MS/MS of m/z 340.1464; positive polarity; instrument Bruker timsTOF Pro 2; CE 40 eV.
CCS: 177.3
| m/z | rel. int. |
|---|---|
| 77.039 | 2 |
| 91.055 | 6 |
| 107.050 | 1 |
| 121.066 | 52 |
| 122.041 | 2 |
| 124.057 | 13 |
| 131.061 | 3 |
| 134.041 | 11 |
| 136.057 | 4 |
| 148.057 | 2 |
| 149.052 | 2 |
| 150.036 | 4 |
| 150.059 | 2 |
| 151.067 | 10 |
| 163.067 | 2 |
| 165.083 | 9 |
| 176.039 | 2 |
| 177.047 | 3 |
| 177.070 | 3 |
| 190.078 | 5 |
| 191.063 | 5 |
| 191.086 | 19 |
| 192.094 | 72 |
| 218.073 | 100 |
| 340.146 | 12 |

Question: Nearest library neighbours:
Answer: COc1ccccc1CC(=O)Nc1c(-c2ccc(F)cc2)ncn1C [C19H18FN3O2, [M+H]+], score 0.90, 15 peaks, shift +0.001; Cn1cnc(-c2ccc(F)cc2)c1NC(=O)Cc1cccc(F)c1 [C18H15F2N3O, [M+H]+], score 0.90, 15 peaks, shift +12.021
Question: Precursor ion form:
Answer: [M+H]+
Question: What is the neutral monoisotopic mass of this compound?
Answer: 339.1383
Question: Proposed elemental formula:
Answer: C19H18FN3O2
Question: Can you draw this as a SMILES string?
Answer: c1(-c2ccc(F)cc2)ncn(C)c1NC(=O)Cc1cccc(OC)c1
